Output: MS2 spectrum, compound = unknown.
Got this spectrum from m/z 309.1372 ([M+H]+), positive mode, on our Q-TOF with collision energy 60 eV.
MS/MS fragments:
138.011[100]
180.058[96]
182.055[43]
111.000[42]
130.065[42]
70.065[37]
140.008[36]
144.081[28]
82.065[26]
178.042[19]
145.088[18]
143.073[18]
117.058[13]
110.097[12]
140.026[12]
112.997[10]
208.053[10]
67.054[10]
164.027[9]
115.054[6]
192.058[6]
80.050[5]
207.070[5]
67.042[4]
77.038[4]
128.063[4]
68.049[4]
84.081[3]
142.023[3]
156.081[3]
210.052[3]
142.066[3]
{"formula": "C16H21ClN2O2", "smiles": "O=C1C(NC2CCOCC2)CCCN1c1ccccc1Cl"}
